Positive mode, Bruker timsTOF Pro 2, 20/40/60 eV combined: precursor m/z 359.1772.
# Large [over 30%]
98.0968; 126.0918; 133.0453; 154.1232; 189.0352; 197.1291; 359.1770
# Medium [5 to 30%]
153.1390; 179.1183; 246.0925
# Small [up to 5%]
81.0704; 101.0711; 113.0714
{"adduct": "[M+H]+", "neutral_mass": "358.1693", "precursor_ion": "C20H24FN2O3+", "fragments": "189.0352 C11H6FO2+; 154.1232 C9H16NO+; 133.0453 C9H6F+; 126.0918 C7H12NO+; 98.0968 C6H12N+", "formula": "C20H23FN2O3", "rdbe": "10", "groups": "amide; lactam; benzene ring; furan; aryl fluoride", "smiles": "O=C(NCCCN1CCCCCC1=O)c1ccc(-c2ccc(F)cc2)o1"}
